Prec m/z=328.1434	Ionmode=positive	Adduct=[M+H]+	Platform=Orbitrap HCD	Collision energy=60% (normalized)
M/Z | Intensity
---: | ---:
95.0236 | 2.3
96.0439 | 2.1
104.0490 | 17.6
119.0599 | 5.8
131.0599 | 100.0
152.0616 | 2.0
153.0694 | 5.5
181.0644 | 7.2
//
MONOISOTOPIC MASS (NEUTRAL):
327.1372
Looking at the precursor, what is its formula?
C21H18N3O+
Assigned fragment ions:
181.0644 C13H9O+; 131.0599 C8H7N2+; 104.0490 C7H6N+
Ion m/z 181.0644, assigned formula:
C13H9O+
Proposed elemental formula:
C21H17N3O
Functional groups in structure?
amide, benzene ring, pyridine, pyrazole
Any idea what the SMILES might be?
O=C(NCc1cnn2ccccc12)c1ccc(-c2ccccc2)cc1
